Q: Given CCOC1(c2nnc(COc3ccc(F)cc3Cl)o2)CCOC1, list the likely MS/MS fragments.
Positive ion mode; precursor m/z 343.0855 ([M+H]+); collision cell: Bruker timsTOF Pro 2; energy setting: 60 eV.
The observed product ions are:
69.0337	100	C4H5O+
87.0442	34	C4H7O2+
95.0292	48	C6H4F+
95.0605	65	C5H7N2+
97.0287	84	C5H5O2+
100.0186	56
120.0247	52
121.0327	63
123.0561	45
124.0634	69	C6H8N2O+
128.9904	73	C6H3ClF+
153.9857	44
Ion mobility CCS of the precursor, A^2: 173.8
